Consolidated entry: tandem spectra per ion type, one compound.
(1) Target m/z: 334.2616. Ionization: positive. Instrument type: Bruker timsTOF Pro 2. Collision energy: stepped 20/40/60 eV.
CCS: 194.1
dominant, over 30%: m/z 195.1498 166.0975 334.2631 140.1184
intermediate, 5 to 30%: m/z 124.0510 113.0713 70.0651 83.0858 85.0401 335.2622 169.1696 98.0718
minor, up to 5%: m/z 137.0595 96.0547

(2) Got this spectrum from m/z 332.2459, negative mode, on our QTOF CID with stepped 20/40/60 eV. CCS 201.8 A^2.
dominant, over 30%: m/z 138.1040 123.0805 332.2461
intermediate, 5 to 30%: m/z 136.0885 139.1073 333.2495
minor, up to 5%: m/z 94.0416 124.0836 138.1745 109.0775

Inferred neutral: 333.2543 from 334.2616 as [M+H]+, 333.2532 from 332.2459 as [M-H]-
Formula	C18H31N5O
Fragments	from the [M+H]+ precursor, 195.1498 C11H19N2O+; 166.0975 C8H12N3O+; 140.1184 C7H14N3+; 124.0510 C5H6N3O+; 113.0713 C5H9N2O+
Smiles	c1(CCC)cc(NC(=O)NC2CCN(CC3CCCC3)C2)n(C)n1
